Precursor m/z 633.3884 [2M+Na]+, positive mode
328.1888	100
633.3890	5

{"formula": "C18H27NO3", "fragments": "328.1888 C18H27NNaO3+", "instrument": "Bruker timsTOF Pro 2", "collision_energy": "stepped 20/40/60 eV", "ccs": "262.4"}
